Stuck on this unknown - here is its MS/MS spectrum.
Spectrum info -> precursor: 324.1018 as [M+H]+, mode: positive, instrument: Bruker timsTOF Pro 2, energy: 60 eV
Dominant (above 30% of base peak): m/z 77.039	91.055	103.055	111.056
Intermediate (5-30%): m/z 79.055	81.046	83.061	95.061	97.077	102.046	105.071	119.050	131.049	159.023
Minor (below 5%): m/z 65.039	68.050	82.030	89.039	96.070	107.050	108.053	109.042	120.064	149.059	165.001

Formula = C14H17N3O4S
Groups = carboxylic acid; sulfonamide; benzene ring; pyrazole
Smiles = Cc1cnn(C)c1S(=O)(=O)NCCc1ccc(C(=O)O)cc1
